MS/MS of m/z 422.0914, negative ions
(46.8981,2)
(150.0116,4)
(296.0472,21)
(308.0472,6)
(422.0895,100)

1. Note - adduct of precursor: [M-H]-
2. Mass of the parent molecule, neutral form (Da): 423.0986
3. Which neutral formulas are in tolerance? C22H18ClN3O4 (+0.2 ppm), C13H19F5N3O5P (+1.0 ppm), C12H27ClN3O7PS (-2.1 ppm), C20H14F5N3O2 (-4.6 ppm); 108 CHNOPSFCl formulas within 5 ppm
4. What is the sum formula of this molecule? C22H18ClN3O4
5. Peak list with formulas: 150.0116 C8H5ClN-
6. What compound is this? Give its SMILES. CN1CC(=O)N2C(Cc3cc4c(cc3C2c2c[nH]c3ccc(Cl)cc23)OCO4)C1=O
7. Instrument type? Orbitrap ID-X
8. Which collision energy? NCE 20%
